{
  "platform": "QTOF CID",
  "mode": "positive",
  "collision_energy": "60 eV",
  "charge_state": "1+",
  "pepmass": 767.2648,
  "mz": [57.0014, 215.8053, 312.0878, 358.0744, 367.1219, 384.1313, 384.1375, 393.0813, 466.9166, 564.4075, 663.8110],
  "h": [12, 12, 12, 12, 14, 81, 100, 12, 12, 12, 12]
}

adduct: [2M+H]+
neutral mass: 383.1304
formula: C20H21N3O3S
precursor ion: C40H43N6O6S2+
fragments: 384.1375 C20H22N3O3S+
rdbe: 12
